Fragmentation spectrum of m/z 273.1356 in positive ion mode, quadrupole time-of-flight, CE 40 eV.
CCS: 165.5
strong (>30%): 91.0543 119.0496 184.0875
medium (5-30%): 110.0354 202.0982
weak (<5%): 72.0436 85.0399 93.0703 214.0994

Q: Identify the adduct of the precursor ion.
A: [M+H]+
Q: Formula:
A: C14H16N4O2
Q: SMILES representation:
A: Cc1ccc(C(=O)Nc2ccn(CCC(N)=O)n2)cc1
